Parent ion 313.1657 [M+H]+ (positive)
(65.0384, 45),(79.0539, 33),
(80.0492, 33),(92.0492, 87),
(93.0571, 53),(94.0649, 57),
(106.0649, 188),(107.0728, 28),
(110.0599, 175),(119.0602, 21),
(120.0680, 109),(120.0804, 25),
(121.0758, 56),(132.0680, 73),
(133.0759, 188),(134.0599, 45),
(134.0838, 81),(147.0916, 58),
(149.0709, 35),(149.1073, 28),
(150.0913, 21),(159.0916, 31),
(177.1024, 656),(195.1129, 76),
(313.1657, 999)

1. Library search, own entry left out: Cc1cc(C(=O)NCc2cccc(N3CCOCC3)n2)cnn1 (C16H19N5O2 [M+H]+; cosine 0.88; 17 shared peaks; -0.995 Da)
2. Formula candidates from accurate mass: C13H25FO7 (0.0 ppm), C17H20N4O2 (-0.6 ppm), C12H23F3N4S (-3.6 ppm), C16H24O6 (+3.6 ppm), C14H26F2O3S (+4.3 ppm); 17 CHNOPSFCl formulas within 5 ppm
3. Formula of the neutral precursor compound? C17H20N4O2
4. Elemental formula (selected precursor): C17H21N4O2+
5. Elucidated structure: N(Cc1cccc(N2CCOCC2)n1)C(=O)c1cccc(C)n1
6. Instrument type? Orbitrap ID-X
7. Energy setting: stepped or merged NCE 20/45/60
